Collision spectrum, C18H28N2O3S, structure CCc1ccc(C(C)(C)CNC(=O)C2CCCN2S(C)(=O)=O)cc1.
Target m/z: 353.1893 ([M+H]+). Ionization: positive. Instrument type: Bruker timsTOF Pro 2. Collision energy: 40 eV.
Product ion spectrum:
148.043, 100 "C5H10NO2S+"
119.086, 76 "C9H11+"
70.066, 22 "C4H8N+"
133.102, 7 "C10H13+"
91.055, 6 "C7H7+"
161.133, 5 "C12H17+"
Collision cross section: 183.2
